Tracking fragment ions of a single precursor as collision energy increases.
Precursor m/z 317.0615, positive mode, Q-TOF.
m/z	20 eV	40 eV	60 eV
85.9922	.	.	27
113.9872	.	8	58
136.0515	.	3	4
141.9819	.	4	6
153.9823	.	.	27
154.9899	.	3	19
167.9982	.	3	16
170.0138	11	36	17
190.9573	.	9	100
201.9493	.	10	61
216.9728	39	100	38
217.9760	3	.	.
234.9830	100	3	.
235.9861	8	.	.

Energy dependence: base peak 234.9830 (C8H8ClO4S+) at low CE -> 190.9573 (C6H4ClO3S+) at high CE.
What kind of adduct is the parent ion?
[M+H]+
Top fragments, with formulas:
234.9830 C8H8ClO4S+, 216.9728 C8H6ClO3S+, 201.9493 C7H3ClO3S+, 190.9573 C6H4ClO3S+, 170.0138 C8H7ClO2+, 167.9982 C8H5ClO2+, 154.9899 C7H4ClO2+, 153.9823 C7H3ClO2+
Candidate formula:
C14H17ClO4S
Structure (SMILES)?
O=S(=O)(CC1CCCC1)c1cc2c(cc1Cl)OCCO2
